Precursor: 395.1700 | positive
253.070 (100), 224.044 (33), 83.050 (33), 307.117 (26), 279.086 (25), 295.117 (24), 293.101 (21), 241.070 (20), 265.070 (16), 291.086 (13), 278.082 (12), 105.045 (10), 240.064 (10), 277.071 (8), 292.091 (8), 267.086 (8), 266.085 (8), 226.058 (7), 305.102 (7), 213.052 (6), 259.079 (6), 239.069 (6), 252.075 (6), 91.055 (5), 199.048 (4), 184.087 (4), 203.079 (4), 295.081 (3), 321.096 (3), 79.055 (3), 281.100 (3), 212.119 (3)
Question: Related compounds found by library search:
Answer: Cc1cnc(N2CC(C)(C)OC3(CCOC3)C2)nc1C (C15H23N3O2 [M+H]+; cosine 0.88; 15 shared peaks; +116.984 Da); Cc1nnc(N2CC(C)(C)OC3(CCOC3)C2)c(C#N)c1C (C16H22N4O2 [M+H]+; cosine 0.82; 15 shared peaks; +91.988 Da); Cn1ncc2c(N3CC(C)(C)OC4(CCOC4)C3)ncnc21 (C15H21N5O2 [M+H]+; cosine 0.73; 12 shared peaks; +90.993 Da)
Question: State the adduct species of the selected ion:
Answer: [M+H]+
Question: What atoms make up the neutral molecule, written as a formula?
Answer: C19H21F3N4O2
Question: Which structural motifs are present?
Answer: pyridine, morpholine, pyrimidine, trifluoromethyl
Question: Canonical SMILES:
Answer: CC1(C)CN(c2cc(C(F)(F)F)nc(-c3cccnc3)n2)CC2(CCOC2)O1
Question: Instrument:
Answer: Bruker timsTOF Pro 2
Question: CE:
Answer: 60 eV
Question: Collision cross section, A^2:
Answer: 193.6
